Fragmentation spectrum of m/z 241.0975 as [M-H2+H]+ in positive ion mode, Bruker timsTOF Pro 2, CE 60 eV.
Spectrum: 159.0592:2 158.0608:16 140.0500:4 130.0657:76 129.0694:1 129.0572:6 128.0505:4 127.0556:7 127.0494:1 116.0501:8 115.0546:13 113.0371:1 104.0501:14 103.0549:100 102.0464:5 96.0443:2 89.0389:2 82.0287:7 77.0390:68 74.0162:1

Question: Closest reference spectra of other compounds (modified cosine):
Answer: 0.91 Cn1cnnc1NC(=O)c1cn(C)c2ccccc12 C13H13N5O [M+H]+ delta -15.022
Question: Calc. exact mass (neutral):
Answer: 242.1055
Question: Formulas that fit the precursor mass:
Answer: C7H14N8S (-1.4 ppm), C14H14N2O2 (+1.4 ppm), C9H17F3N2S (-2.4 ppm), C8H20Cl2N4 (-2.6 ppm), C12H19O3P (-5.4 ppm); 16 CHNOPSFCl formulas within 10 ppm
Question: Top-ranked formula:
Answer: C14H14N2O2
Question: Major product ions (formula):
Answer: 130.0657 C9H8N+; 103.0549 C8H7+; 77.0390 C6H5+
Question: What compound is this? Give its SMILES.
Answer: Cc1cc(C(=O)NC2CCc3ccccc32)on1
